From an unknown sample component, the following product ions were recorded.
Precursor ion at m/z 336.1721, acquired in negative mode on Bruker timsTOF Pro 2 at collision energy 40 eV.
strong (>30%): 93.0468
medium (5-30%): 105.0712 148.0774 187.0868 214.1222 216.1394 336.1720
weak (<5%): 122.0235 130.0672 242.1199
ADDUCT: [M-H]-
NEUTRAL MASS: 337.1790
FORMULA: C20H23N3O2
RDBE: 11
GROUPS: amide, benzene ring, pyridine, piperidine
SMILES: Cc1cccc(C(=O)N2CCC(C(=O)Nc3cccnc3)CC2)c1C
